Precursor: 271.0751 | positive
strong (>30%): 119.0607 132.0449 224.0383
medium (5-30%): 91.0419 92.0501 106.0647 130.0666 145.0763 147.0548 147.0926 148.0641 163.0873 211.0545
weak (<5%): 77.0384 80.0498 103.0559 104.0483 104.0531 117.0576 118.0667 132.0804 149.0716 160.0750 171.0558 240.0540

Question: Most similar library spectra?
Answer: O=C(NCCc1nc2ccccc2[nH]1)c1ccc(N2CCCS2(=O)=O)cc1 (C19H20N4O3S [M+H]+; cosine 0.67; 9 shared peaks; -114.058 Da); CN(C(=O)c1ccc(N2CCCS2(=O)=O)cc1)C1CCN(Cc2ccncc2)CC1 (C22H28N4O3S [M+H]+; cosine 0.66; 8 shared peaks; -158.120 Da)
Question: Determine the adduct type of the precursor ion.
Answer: [M+H]+
Question: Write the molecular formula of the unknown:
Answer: C11H14N2O4S
Question: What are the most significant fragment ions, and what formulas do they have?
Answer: 224.0383 C10H10NO3S+; 132.0449 C8H6NO+; 119.0607 C7H7N2+
Question: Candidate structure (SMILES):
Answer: CONC(=O)c1ccc(N2CCCS2(=O)=O)cc1
Question: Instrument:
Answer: Bruker timsTOF Pro 2
Question: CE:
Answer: 40 eV
Question: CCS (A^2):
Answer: 160.6
